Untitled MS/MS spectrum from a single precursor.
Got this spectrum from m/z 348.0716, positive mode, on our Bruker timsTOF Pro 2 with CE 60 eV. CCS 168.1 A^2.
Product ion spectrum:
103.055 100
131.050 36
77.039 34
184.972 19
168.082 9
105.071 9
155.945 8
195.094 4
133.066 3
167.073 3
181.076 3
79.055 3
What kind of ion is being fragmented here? [M+H]+. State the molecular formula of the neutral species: C16H18BrN3O. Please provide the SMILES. CN(C)C(=O)c1cccc(CCNc2ncccc2Br)c1. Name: 3-{2-[(3-bromopyridin-2-yl)amino]ethyl}-N,N-dimethylbenzamide.
